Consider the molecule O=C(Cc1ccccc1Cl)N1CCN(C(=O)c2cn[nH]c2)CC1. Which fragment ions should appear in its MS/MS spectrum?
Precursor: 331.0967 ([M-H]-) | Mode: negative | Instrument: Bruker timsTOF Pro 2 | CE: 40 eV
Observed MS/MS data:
331.097 32 C16H16ClN4O2-
295.120 4 C16H15N4O2-
237.080 15 C12H14ClN2O-
205.073 3 C9H9N4O2-
179.094 100 C8H11N4O-
177.079 37 C8H9N4O-
150.996 14 C8H4ClO-
150.067 5 C7H8N3O-
136.052 5 C6H6N3O-
131.038 5
125.017 44 C7H6Cl-
122.036 3 C5H4N3O-
94.017 8
67.030 4 C3H3N2-
